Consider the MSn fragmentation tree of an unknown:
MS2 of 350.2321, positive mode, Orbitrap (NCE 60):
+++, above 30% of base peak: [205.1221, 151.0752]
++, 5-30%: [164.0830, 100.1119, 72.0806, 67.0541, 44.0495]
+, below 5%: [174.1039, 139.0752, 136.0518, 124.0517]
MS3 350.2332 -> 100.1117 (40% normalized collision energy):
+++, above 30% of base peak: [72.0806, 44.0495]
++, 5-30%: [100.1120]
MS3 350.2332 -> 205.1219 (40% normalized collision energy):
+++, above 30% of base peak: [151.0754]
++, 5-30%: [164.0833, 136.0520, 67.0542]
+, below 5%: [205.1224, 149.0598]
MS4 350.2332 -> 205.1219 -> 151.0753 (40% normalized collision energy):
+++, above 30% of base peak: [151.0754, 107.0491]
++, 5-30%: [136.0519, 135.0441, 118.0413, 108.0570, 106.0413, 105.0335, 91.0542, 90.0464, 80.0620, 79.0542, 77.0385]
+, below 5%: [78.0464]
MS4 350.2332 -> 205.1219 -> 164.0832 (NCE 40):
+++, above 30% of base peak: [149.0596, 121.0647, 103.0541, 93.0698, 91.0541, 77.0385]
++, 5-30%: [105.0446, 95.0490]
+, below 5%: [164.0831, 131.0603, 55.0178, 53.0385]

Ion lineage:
C20H32NO4+ -(C14H18O4)-> C6H14N+
C20H32NO4+ -(C7H15NO2)-> C13H17O2+ -(C4H6)-> C9H11O2+
C20H32NO4+ -(C7H15NO2)-> C13H17O2+ -(C3H5)-> C10H12O2+
- Precursor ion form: [M+H]+
- So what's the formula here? C20H31NO4
- Translate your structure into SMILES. CCN(CC)CCOC(=O)C1(c2ccc(OC)c(OC)c2)CCCC1
- Compound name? 2-(diethylamino)ethyl 1-(3,4-dimethoxyphenyl)cyclopentanecarboxylate
